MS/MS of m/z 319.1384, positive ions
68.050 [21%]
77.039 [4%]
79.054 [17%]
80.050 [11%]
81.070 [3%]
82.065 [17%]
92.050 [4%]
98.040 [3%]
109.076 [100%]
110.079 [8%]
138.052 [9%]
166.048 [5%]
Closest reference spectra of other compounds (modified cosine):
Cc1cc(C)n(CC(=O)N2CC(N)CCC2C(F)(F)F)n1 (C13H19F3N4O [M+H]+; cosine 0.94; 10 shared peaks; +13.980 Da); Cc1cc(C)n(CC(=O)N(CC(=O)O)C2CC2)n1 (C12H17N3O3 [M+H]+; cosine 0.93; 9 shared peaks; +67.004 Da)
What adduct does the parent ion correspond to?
[M+H]+
Possible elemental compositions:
C13H17F3N4O2 (+2.4 ppm), C12H22ClF3N2O2 (-3.4 ppm), C14H26Cl2F2O (-5.5 ppm), C10H24ClFN4O2S (+5.9 ppm), C18H22O3S (+6.8 ppm); 44 CHNOPSFCl formulas within 10 ppm
Determine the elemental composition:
C13H17F3N4O2
Annotated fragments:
138.052 C5H7F3N+, 109.076 C6H9N2+, 82.065 C5H8N+, 80.050 C5H6N+, 68.050 C4H6N+
Which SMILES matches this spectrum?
Cc1cc(C)n(CC(=O)N2CC(C(N)=O)C(C(F)(F)F)C2)n1
MS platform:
Bruker timsTOF Pro 2
Energy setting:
60 eV
CCS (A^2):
163.3
